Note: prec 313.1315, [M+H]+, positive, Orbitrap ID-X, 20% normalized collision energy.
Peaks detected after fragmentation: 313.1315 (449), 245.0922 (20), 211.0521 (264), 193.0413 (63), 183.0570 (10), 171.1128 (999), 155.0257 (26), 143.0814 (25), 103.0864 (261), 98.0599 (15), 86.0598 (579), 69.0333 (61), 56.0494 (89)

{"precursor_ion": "C15H22ClN2O3+", "fragments": "211.0521 C11H12ClO2+, 193.0413 C11H10ClO+, 171.1128 C8H15N2O2+, 103.0864 C4H11N2O+, 86.0598 C4H8NO+, 69.0333 C4H5O+, 56.0494 C3H6N+", "formula": "C15H21ClN2O3", "groups": "amide, benzene ring, morpholine, aryl chloride", "smiles": "Cc1cc(Cl)ccc1OCCCC(=O)NN1CCOCC1"}
